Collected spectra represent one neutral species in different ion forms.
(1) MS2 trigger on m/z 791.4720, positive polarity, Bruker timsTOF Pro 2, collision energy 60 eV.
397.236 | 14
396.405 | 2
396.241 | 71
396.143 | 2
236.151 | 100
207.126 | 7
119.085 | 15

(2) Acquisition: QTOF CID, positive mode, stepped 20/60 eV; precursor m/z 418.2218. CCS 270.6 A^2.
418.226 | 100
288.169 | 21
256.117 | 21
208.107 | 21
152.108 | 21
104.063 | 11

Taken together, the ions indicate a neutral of 395.2324 from 791.4720 as [2M+H]+; 395.2326 from 418.2218 as [M+Na]+.
{"formula": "C22H29N5O2", "fragments": "from the [M+Na]+ precursor, 256.117 C11H15N5NaO+; 152.108 C9H14NO+; 104.063 C8H8+", "smiles": "CCC(CC(=O)N1CCC2(CCN(C(=O)c3ncn(C)n3)C2)C1)c1ccccc1"}
